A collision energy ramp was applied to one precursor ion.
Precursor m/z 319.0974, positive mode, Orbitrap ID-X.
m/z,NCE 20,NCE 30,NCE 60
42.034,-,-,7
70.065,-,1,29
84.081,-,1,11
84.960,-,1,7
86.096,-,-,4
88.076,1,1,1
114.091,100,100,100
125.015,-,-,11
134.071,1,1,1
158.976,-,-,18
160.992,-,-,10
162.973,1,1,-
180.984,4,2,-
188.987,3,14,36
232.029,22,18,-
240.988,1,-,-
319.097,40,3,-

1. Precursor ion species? [M+H]+
2. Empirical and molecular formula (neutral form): C14H20Cl2N2O2
3. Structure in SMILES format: COc1c(Cl)cc(Cl)cc1CNCCN1CCOCC1
4. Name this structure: N-(3,5-dichloro-2-methoxybenzyl)-2-(morpholin-4-yl)ethanamine
